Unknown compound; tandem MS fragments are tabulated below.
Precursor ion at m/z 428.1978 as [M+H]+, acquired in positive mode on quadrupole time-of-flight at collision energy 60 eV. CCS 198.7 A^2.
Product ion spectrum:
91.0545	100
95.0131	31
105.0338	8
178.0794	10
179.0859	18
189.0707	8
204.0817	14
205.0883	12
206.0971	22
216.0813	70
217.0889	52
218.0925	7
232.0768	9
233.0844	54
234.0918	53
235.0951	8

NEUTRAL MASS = 427.1896
PRECURSOR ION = C26H26N3O3+
DIAGNOSTIC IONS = 91.0545 = benzyl/tropylium
FORMULA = C26H25N3O3
RDBE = 16
SMILES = O=C(NC1CCN(C(=O)c2ccco2)CC1)c1cc2ccccc2n1Cc1ccccc1
